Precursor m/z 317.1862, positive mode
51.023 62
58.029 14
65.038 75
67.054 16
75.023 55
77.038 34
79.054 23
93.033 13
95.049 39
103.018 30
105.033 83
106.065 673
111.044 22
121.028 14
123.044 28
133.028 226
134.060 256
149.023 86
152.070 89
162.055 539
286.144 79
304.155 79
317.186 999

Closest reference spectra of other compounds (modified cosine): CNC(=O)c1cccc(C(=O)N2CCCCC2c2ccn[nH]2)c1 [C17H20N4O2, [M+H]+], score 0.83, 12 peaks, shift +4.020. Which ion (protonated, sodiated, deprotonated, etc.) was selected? [M+H]+. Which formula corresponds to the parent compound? C18H24N2O3. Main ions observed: 286.144 C17H20NO3+; 162.055 C9H8NO2+; 152.070 C8H10NO2+; 134.060 C8H8NO+; 133.028 C8H5O2+; 106.065 C7H8N+; 105.033 C7H5O+; 65.038 C5H5+. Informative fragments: 105.033 = benzoyl; 77.038 = phenyl. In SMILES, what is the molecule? CNC(=O)c1cccc(C(=O)N2CCC(C3CCOCC3)C2)c1. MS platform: Orbitrap ID-X, MSn scans merged into one pseudo-MS2. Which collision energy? stepped or merged NCE 15/20/40/60.
